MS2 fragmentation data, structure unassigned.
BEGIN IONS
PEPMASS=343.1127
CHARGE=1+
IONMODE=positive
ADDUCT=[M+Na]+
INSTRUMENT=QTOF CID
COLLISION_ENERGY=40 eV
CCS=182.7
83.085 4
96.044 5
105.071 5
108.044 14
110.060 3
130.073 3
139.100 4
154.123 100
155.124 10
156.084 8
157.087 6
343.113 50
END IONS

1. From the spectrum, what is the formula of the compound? C13H24N2O3S2
2. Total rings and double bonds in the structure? 3
3. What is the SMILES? N1(S(=O)(=O)CCNC(=O)C2(C)CCCC2)CCSCC1
